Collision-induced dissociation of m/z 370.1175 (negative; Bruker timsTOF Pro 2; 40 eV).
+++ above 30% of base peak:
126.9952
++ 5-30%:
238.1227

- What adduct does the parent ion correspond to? [M+HCOO]-
- Neutral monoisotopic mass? 325.1193
- Candidate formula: C15H20ClN3O3
- In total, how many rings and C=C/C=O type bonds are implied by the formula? 7
- Structure, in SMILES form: O=C(NCCOc1cccc(Cl)c1)NC1CCCCNC1=O
